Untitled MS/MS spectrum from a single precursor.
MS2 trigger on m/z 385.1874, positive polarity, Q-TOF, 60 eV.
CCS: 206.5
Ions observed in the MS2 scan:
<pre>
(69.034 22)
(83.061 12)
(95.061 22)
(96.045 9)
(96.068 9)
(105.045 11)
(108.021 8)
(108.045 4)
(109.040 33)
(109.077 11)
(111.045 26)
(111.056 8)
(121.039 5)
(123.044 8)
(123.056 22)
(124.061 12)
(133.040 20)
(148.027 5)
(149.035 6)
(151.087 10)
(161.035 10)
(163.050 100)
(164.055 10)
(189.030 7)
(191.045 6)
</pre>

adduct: [M+H]+
formula: C20H24N4O4
name: 3-[3-methoxy-4-(propan-2-yloxy)phenyl]-5-[(2R,3R)-2-(1-methyl-1H-pyrazol-5-yl)oxolan-3-yl]-1,2,4-oxadiazole
smiles: COc1cc(-c2noc(C3CCOC3c3ccnn3C)n2)ccc1OC(C)C
